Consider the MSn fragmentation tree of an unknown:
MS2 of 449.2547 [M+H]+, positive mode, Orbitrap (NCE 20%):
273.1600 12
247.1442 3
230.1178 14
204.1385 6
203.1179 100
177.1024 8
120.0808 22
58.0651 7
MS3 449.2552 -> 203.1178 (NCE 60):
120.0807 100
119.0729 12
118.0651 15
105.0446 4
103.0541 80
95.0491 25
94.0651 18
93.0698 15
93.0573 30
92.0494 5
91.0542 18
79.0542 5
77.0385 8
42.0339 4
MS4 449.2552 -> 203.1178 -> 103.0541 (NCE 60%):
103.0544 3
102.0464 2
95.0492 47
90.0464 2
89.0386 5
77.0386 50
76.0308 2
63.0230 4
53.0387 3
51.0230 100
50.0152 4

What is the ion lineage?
C26H33N4O3+ -(C14H18N2O2)-> C12H15N2O+ -(C4H8N2O)-> C8H7+
- Top-ranked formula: C26H32N4O3
- Structural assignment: CC(NC(=O)N1CC(c2ccccc2)C2COCCC21)c1ccc(NC(=O)NC2CC2)cc1
